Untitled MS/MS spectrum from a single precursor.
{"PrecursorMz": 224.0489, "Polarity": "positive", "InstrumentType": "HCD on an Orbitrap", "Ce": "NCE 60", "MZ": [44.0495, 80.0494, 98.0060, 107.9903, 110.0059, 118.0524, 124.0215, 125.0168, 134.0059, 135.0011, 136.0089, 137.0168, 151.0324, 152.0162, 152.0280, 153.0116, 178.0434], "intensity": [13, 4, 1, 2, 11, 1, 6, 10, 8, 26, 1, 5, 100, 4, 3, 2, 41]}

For [M+H]+ the neutral molecule weighs 224.0489 - 1.0073 = 223.0416.
Candidates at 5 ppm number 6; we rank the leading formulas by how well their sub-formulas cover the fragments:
C9H9N3O2S +0.3 ppm, 100%
C8H11ClFNO3 +2.1 ppm, 63%
C6H10FN3O3S -4.8 ppm, 19%
Consensus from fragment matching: C9H9N3O2S (+0.3 ppm error, RDBE 7).
Fragments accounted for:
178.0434 C8H8N3S+, loss of formic acid (or H2O + CO) (CH2O2)
152.0280 C6H6N3S+, loss of C3H4O2
137.0168 C6H5N2S+, loss of C3H5NO2
135.0011 C6H3N2S+, loss of C3H7NO2
44.0495 C2H6N+, loss of C7H4N2O2S
Substructure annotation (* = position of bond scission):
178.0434 *C(C)Nc1ncnc2sccc12
152.0280 *Nc1ncnc2sccc12
137.0168 *c1ncnc2sccc12
135.0011 *c1ncnc2sccc12
Record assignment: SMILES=CC(Nc1ncnc2sccc12)C(=O)O; formula=C9H9N3O2S
